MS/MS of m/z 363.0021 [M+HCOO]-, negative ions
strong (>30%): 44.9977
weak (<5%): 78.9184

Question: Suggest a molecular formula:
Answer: C11H15BrN2O2S
Question: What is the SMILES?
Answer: O=C(NCc1ccc(Br)s1)NCC1CCCO1
Question: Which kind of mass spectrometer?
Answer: Orbitrap ID-X
Question: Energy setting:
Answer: NCE 60
